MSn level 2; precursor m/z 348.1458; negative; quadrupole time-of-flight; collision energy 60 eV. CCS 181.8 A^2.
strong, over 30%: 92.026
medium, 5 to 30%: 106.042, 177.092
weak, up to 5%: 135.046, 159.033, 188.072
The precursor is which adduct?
[M-H]-
Formulas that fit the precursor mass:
C11H23N7O4S (-0.4 ppm), C18H23NO6 (+1.5 ppm), C13H25Cl2N7 (-5.1 ppm), C9H22F3N7O2S (+6.6 ppm), C17H24N3O3P (-7.0 ppm); 54 CHNOPSFCl formulas within 10 ppm
Candidate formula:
C18H23NO6
Which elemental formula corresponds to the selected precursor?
C18H22NO6-
Identify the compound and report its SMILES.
C1CCC(COc2cccc(C(=O)N3CCOC(CC(=O)O)C3)c2)O1
